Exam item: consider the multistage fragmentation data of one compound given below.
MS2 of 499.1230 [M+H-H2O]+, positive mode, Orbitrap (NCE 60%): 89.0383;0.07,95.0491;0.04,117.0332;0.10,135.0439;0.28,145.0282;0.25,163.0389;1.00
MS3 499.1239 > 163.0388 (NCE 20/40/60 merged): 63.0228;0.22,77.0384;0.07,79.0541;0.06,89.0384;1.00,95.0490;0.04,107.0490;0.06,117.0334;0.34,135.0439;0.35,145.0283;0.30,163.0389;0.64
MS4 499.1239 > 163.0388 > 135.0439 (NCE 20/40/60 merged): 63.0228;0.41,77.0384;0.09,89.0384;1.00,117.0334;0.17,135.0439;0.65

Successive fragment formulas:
C25H23O11+ -(C16H16O8)-> C9H7O3+ -(CO)-> C8H7O2+
Question: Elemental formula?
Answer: C25H24O12
Question: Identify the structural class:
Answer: Organooxygen compounds / Alcohols and polyols
Question: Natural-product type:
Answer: Shikimates and Phenylpropanoids / Phenylpropanoids (C6-C3) / Cinnamic acids and derivatives
Question: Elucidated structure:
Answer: O=C(C=Cc1ccc(O)c(O)c1)OC1CC(O)(C(=O)O)CC(OC(=O)C=Cc2ccc(O)c(O)c2)C1O
Question: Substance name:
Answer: Dicaffeoylquinic acid
